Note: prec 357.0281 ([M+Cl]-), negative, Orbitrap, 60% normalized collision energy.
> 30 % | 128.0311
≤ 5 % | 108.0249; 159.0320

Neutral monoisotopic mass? 322.0588. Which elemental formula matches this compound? C15H12F2N2O2S. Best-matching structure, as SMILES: Fc1cc(F)cc(NC(=S)NCc2ccc3c(c2)OCO3)c1.
